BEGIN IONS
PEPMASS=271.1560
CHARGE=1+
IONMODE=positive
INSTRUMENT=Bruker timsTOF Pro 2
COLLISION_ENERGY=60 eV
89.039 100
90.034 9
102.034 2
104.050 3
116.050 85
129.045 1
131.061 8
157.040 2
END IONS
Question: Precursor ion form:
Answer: [M+H]+
Question: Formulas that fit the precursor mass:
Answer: C15H18N4O (+2.5 ppm), C10H18F4N4 (+7.3 ppm), C14H22O5 (+7.4 ppm); 15 CHNOPSFCl formulas within 10 ppm
Question: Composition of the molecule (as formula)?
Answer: C15H18N4O
Question: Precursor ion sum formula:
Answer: C15H19N4O+
Question: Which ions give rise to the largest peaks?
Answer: 131.061 C8H7N2+; 116.050 C8H6N+; 89.039 C7H5+
Question: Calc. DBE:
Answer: 9
Question: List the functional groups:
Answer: nitrile, benzene ring
Question: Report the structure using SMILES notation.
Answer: CC(C)(C)Cc1nnc(NCc2cccc(C#N)c2)o1
Question: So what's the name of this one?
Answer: 3-({[5-(2,2-dimethylpropyl)-1,3,4-oxadiazol-2-yl]amino}methyl)benzonitrile
